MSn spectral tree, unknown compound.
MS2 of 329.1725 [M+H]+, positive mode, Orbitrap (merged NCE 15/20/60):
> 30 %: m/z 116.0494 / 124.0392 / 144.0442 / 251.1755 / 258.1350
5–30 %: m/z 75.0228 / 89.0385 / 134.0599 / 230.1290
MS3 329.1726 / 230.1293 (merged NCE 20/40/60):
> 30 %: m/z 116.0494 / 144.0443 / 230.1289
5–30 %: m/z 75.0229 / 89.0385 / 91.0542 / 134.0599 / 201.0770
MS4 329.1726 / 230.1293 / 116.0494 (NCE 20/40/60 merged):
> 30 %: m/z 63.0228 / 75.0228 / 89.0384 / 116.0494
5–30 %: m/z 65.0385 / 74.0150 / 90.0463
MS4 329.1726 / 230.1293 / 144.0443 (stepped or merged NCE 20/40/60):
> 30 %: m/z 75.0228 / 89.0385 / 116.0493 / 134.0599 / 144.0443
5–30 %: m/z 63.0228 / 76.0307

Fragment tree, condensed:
C16H21N6O2+, minus C3H5N3O gives C13H16N3O+, minus C5H10N2O gives C8H6N+
C16H21N6O2+, minus C3H5N3O gives C13H16N3O+, minus C4H10N2 gives C9H6NO+
{"formula": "C16H20N6O2", "smiles": "CCNC(=O)N1CCN(C(=O)c2cccc(-n3ccnn3)c2)CC1", "name": "N-ethyl-4-[3-(1H-1,2,3-triazol-1-yl)benzoyl]piperazine-1-carboxamide"}
